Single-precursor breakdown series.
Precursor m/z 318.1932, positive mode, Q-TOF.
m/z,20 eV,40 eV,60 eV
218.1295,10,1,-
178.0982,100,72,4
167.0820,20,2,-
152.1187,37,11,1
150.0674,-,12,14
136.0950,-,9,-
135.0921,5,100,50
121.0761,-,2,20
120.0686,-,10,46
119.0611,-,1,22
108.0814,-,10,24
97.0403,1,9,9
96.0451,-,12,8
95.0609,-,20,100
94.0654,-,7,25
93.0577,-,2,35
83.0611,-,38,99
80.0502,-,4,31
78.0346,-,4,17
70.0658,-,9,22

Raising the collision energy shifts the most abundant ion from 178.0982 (C9H12N3O+) to 95.0609 (C5H7N2+).
Adduct: [M+H]+
Fragments: 178.0982 C9H12N3O+; 167.0820 C8H11N2O2+; 152.1187 C8H14N3+; 150.0674 C7H8N3O+; 135.0921 C8H11N2+; 121.0761 C7H9N2+; 120.0686 C7H8N2+; 119.0611 C7H7N2+
Formula: C16H23N5O2
Smiles: Cc1cnn(C2CCN(C(=O)Nc3c(C)noc3C(C)C)C2)c1
Name: 3-(4-methyl-1H-pyrazol-1-yl)-N-[3-methyl-5-(propan-2-yl)-1,2-oxazol-4-yl]pyrrolidine-1-carboxamide
